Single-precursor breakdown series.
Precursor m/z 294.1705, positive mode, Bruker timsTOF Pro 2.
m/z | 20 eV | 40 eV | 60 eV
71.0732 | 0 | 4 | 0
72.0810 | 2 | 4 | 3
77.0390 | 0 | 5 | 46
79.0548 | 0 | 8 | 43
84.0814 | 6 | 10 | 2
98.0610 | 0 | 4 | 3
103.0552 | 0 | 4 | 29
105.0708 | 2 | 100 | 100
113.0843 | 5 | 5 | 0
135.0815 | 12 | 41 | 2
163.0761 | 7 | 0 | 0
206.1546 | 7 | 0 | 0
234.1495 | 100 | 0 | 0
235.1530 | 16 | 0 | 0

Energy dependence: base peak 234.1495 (C14H20NO2+) at low CE -> 105.0708 (C8H9+) at high CE.
Adduct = [M+H]+
Fragments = 234.1495 C14H20NO2+; 135.0815 C9H11O+; 105.0708 C8H9+; 103.0552 C8H7+; 79.0548 C6H7+; 77.0390 C6H5+
Formula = C16H23NO4
Smiles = COC(=O)C(NC(=O)COc1c(C)cccc1C)C(C)C
